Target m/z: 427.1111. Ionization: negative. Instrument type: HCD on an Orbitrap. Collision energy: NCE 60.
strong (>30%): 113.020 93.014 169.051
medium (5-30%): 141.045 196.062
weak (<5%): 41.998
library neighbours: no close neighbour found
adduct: [M-H]-
formula: C23H14F2N6O
fragments: 196.062 C10H6N5-, 113.020 C6H3F2-, 93.014 C6H2F-
smiles: n1ccc(-c2nnc3ccc(-c4cccc(NC(=O)c5c(F)cccc5F)c4)nn23)cc1
